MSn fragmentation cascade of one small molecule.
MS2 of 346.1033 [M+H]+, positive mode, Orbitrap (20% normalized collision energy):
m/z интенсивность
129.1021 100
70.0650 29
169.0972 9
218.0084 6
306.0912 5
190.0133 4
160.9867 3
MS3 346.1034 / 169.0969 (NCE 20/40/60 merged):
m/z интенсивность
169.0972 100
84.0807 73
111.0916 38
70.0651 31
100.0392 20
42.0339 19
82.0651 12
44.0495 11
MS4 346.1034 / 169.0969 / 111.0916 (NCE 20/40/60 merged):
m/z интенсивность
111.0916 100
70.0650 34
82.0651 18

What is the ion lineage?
C14H18F2N3O3S+, minus C6H5F2NOS gives C8H13N2O2+, minus C2H2O2 gives C6H11N2+
- Formula: C14H17F2N3O3S
- Structure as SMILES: CNC(=O)C1CCCN1C(=O)CNC(=O)c1ccsc1C(F)F
